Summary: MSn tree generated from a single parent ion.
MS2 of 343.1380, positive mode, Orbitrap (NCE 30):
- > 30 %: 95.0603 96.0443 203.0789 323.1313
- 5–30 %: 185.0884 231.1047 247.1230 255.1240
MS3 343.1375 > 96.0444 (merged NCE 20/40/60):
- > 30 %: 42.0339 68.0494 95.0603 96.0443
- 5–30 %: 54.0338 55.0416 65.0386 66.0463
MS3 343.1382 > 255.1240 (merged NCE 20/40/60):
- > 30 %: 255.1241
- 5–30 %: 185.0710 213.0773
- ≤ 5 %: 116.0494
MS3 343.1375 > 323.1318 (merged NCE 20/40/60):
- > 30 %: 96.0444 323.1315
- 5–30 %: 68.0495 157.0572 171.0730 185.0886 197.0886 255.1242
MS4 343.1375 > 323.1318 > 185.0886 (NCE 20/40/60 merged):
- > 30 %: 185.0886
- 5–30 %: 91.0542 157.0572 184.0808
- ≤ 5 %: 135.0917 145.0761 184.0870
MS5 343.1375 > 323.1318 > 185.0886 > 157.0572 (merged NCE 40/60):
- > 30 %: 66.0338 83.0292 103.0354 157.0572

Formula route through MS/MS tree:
C15H18F3N4O2+ -(C10H12F3N3O)-> C5H6NO+
C15H18F3N4O2+ -(CH3F3O)-> C14H15N4O+
C15H18F3N4O2+ -(FH)-> C15H17F2N4O2+ -(C6H6N2O2)-> C9H11F2N2+ -(C2H4)-> C7H7F2N2+
{"adduct": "[M+H]+", "formula": "C15H17F3N4O2", "name": "N-[(3-methyl-1,2-oxazol-5-yl)methyl]-2-[3-(trifluoromethyl)-4,5,6,7-tetrahydro-1H-indazol-1-yl]acetamide", "smiles": "C1CCc2c(C(F)(F)F)nn(CC(=O)NCc3cc(C)no3)c2C1"}
